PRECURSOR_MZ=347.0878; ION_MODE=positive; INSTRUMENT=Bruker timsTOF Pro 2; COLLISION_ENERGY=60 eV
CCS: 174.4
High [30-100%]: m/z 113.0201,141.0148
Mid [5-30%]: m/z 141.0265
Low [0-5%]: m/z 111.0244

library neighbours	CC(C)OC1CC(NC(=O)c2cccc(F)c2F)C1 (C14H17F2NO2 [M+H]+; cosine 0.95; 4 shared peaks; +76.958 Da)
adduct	[M+H]+
candidate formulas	C14H16F2N2O4S (+1.8 ppm), C10H16F2N2O9 (-5.4 ppm), C20H11F5 (+7.0 ppm), C11H18Cl2F2N4O2 (+8.8 ppm); 111 CHNOPSFCl formulas within 10 ppm
formula	C14H16F2N2O4S
smiles	O=C(c1ccc(F)c(F)c1)N1CCN(S(=O)(=O)C2COC2)CC1
